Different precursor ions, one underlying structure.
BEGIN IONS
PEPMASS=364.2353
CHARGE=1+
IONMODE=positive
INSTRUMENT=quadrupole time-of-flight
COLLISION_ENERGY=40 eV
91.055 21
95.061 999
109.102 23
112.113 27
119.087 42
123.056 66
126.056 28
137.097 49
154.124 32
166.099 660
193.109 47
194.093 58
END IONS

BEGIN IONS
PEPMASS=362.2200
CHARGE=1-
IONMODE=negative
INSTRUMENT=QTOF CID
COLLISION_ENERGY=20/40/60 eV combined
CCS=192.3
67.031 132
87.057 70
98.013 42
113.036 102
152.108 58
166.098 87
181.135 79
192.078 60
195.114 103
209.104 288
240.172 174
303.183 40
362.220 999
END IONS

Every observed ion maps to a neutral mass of 363.2280 from 364.2353 as [M+H]+; 363.2273 from 362.2200 as [M-H]-.
Q: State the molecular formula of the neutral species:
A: C18H29N5O3
Q: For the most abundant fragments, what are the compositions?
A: from the [M-H]- precursor, 240.172 C12H22N3O2-, 209.104 C9H13N4O2-, 195.114 C10H15N2O2-, 113.036 C4H5N2O2-, 67.031 C3H3N2-
Q: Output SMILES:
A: CC(C(=O)N(C)CC(=O)NC(CC(N)=O)C1CCCCC1)n1cccn1
